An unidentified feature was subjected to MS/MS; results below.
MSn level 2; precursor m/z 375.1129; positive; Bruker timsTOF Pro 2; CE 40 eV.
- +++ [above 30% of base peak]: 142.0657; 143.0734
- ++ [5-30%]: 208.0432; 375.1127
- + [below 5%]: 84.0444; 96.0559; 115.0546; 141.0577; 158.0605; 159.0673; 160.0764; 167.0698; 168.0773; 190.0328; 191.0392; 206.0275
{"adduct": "[M+H]+", "neutral_mass": "374.1049", "precursor_ion": "C17H19N4O4S+", "fragments": "208.0432 C10H10NO2S+; 143.0734 C10H9N+; 142.0657 C10H8N+", "formula": "C17H18N4O4S", "rdbe": "11", "groups": "sulfonamide; benzene ring; pyridine; morpholine", "smiles": "Cc1noc(C2COCCN2S(=O)(=O)c2ccc(C)c3ncccc23)n1", "name": "8-methyl-5-{[3-(3-methyl-1,2,4-oxadiazol-5-yl)morpholin-4-yl]sulfonyl}quinoline"}
